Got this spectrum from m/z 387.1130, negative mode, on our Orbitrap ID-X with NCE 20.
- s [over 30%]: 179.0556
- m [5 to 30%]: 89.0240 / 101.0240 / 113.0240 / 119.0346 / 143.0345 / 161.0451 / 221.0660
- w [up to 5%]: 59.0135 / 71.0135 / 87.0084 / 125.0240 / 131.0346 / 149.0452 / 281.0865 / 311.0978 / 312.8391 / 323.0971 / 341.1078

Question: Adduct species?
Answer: [M+HCOO]-
Question: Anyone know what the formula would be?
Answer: C12H22O11
Question: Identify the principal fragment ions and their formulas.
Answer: 221.0660 C8H13O7-, 179.0556 C6H11O6-, 89.0240 C3H5O3-
